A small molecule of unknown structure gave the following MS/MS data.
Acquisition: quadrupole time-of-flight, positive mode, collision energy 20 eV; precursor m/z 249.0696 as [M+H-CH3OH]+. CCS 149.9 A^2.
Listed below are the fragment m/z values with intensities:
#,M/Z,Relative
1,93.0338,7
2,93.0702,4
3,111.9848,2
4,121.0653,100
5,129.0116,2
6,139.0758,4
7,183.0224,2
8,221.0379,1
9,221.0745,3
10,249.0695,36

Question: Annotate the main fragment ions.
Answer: 121.0653 C8H9O+; 93.0702 C7H9+; 93.0338 C6H5O+
Question: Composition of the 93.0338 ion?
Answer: C6H5O+
Question: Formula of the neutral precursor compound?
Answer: C13H16N2O3S
Question: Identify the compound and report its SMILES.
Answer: COC(=O)C1C2CCC(C2)C1NC(=O)c1cscn1
